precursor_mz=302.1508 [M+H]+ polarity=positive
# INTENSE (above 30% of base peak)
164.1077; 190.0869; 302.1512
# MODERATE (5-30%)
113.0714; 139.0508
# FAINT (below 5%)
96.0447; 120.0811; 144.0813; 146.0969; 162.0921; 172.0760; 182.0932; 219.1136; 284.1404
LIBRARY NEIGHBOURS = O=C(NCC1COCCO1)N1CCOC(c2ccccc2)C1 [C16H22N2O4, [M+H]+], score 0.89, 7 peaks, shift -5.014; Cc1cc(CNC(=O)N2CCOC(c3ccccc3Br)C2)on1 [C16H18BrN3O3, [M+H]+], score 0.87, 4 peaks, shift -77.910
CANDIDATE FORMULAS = C16H19N3O3 (+2.9 ppm), C11H20ClN7O (+5.8 ppm), C16H22ClF2N (+8.8 ppm); 30 CHNOPSFCl formulas within 10 ppm
FORMULA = C16H19N3O3
NAME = N-[(4-methyl-1,2-oxazol-3-yl)methyl]-2-phenylmorpholine-4-carboxamide
SMILES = Cc1conc1CNC(=O)N1CCOC(c2ccccc2)C1
INSTRUMENT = Bruker timsTOF Pro 2
COLLISION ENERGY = 20 eV
CCS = 172.9
